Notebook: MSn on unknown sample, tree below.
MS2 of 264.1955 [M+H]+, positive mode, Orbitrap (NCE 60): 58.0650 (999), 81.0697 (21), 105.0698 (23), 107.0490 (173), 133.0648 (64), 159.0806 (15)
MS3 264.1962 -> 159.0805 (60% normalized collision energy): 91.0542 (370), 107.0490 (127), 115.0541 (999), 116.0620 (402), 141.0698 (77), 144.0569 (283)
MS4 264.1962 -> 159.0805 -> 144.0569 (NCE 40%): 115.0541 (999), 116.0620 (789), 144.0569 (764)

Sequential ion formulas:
C16H26NO2+ -(C5H15NO)-> C11H11O+ -(CH3)-> C10H8O+
Write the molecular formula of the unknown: C16H25NO2. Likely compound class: Alcohols and polyols. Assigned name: Desvenlafaxine. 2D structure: CN(C)CC(c1ccc(O)cc1)C1(O)CCCCC1.
